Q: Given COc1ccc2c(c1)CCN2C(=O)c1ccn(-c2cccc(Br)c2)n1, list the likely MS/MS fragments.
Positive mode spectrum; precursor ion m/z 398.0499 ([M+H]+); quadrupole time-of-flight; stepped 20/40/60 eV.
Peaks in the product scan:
Small peaks (below 5%): 170.0484. Mid-size peaks (5-30%): 142.0536; 115.0424. Big peaks (above 30% of base peak): 248.9667; 398.0506.
CCS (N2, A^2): 188.5
